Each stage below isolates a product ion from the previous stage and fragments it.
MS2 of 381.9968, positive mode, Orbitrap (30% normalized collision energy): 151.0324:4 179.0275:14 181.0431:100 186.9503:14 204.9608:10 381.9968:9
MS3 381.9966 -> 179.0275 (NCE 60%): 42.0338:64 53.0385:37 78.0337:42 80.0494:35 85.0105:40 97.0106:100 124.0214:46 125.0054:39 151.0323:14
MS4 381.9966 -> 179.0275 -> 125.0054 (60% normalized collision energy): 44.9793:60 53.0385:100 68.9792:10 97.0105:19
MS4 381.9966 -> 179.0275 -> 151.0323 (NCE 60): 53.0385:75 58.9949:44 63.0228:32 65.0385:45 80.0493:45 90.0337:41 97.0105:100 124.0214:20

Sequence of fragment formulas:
C13H13BrN5O2S+ -(C5H6BrN3O)-> C8H7N2OS+ -(C2H2N2)-> C6H5OS+
C13H13BrN5O2S+ -(C5H6BrN3O)-> C8H7N2OS+ -(CO)-> C7H7N2S+
Identify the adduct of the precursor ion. [M+H]+. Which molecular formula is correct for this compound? C13H12BrN5O2S. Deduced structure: s1c(C)cc2c(=O)n(NC(=O)c3nn(C)cc3Br)c(C)nc12.
